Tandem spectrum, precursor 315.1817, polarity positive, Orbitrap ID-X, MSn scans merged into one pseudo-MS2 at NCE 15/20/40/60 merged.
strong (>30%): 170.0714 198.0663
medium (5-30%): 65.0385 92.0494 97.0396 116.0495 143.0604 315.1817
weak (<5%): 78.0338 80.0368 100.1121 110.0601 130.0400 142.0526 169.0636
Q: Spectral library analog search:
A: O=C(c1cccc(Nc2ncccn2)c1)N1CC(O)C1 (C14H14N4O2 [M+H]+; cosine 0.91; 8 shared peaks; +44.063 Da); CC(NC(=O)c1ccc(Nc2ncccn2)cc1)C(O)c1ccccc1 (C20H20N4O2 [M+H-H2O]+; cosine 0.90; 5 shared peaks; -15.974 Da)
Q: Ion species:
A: [M+H]+
Q: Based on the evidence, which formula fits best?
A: C17H22N4O2
Q: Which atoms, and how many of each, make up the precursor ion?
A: C17H23N4O2+
Q: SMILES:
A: CCC(C)C(CO)NC(=O)c1ccc(Nc2ncccn2)cc1
